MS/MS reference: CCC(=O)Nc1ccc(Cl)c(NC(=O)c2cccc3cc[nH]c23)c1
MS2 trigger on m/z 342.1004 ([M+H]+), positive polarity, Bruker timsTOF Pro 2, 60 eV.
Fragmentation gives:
S [above 30% of base peak] at m/z 116.0498 [C8H6N+].
M [5-30%] at m/z 144.0450 [C9H6NO+] 89.0391.
W [below 5%] at m/z 118.0653 [C8H8N+].
CCS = 181.1
